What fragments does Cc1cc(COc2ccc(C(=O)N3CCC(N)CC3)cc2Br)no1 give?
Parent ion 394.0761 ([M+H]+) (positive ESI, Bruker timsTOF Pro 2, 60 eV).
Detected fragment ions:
Faint (up to 5%):
117.0574 / 145.0531 / 187.0623 / 293.9765
Moderate (5 to 30%):
75.0231 / 76.0315 / 130.0657 / 144.0445 / 158.0603 / 159.0664 / 172.0397 / 182.9441 / 210.9390 / 222.9634
Intense (over 30%):
96.0447 / 154.9494
